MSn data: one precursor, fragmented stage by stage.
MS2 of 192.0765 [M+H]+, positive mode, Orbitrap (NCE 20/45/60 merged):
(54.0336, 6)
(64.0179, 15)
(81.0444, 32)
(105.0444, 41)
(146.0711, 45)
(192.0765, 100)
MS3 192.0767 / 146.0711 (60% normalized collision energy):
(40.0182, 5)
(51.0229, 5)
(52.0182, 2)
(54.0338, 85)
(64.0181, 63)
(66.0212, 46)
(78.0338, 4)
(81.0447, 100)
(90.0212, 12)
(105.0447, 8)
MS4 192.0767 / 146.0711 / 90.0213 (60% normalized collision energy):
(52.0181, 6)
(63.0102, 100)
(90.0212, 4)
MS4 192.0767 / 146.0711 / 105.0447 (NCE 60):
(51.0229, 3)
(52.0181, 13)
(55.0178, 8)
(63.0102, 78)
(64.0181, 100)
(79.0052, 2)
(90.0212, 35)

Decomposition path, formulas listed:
C9H10N3O2+, minus CH2O2 gives C8H8N3+, minus C2H3N gives C6H5N2+
Formula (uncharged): C9H9N3O2. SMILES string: Cc1cc(C(=O)O)n2nc(C)cc2n1.
